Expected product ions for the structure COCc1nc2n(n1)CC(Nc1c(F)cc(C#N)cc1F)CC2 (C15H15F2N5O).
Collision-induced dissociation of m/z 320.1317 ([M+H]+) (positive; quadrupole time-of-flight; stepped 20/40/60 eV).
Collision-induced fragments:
BIG PEAKS (above 30% of base peak): 288.106. MID-SIZE PEAKS (5-30%): 95.061,122.072,167.042,173.052,193.058,268.100,320.132.
